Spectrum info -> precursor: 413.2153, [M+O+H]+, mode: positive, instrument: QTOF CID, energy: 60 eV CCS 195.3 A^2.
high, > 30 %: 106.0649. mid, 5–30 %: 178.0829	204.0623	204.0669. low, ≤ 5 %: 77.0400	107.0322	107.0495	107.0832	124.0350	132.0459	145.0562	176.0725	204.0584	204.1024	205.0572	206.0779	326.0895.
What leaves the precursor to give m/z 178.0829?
C12H17N3O2
Assigned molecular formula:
C20H27F3N4O
Calc. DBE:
8
Library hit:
2-[4-(2-cyanophenyl)-1,4-diazepan-1-yl]-N-(2-methylpropyl)-N-(2,2,2-trifluoroethyl)acetamide
Deduced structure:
CC(C)CN(CC(F)(F)F)C(=O)CN1CCCN(c2ccccc2C#N)CC1
